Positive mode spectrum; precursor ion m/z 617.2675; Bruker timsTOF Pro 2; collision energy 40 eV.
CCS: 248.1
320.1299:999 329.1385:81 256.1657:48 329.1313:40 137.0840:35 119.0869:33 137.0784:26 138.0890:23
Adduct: [2M+Na]+
Neutral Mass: 297.1399
Formula: C15H23NO3S
Groups: amide, sulfone, benzene ring
Smiles: Cc1ccc(C)c(CS(=O)(=O)C(C)C(=O)NC(C)C)c1
Name: 2-[(2,5-dimethylphenyl)methanesulfonyl]-N-(propan-2-yl)propanamide
